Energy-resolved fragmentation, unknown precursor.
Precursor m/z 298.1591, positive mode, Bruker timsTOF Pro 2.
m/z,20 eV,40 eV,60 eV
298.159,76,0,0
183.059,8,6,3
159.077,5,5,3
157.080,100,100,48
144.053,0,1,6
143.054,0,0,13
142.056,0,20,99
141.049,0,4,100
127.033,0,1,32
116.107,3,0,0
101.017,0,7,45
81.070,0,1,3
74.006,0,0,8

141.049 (C6H9N2S+) becomes the base peak at high energy, while 157.080 (C7H13N2S+) holds that role at low energy.
Q: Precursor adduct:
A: [M+H]+
Q: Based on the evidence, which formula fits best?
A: C14H23N3O2S
Q: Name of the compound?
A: 1-(5-tert-butyl-1,3-thiazol-2-yl)-3-(3-hydroxy-2,2-dimethylcyclobutyl)urea
Q: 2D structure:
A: CC(C)(C)c1cnc(NC(=O)NC2CC(O)C2(C)C)s1
